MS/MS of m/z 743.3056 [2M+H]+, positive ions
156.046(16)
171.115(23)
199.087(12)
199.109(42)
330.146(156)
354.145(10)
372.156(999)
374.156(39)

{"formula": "C19H21N3O5", "precursor_ion": "C38H43N6O10+", "groups": "carboxylic acid; amide; benzene ring; pyridine; morpholine", "smiles": "CC(=O)N(CC(=O)O)CC1CN(C(=O)c2ccc3ncccc3c2)CCO1", "instrument": "Bruker timsTOF Pro 2", "collision_energy": "40 eV", "ccs": "253.3"}
